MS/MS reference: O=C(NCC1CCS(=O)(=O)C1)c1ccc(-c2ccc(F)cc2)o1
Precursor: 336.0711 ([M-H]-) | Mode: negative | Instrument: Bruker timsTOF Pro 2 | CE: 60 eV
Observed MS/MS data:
strong [above 30% of base peak]: [63.9628 [O2S-]; 90.9866 [C2H3O2S-]; 119.0284; 141.0340 [C10H5O-]]
medium [5-30%]: [78.9866 [CH3O2S-]; 94.0306; 141.0375; 161.0435]
Collision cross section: 181.5
